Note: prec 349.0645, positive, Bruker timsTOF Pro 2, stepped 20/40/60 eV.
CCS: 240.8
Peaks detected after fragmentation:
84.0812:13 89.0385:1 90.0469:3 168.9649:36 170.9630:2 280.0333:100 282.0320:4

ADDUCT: [M+H]+
FORMULA: C15H17BrN4O
SMILES: O=C(Cc1ccccc1Br)N1CCCC1Cn1ccnn1
